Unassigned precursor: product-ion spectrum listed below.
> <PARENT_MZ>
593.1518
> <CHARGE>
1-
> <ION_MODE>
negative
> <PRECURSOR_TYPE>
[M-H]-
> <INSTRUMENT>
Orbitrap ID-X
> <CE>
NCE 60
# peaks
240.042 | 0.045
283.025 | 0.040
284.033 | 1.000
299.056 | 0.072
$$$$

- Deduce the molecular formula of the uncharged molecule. C27H30O15
- 2D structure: COc1c(OC2OC(COC3OCC(O)C(O)C3O)C(O)C(O)C2O)cc2occ(-c3ccc(O)cc3)c(=O)c2c1O
- Identify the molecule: Tectorigenin 7-O-xylosylglucoside
- Which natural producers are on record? Pueraria montana
